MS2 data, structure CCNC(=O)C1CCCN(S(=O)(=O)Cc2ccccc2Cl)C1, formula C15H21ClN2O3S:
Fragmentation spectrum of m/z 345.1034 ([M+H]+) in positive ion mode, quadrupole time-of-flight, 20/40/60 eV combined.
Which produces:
89.0390 (9); 114.0378 (17); 125.0159 (100); 132.0483 (7); 185.0751 (10); 203.0856 (38); 281.1420 (17)
CCS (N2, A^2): 173.0
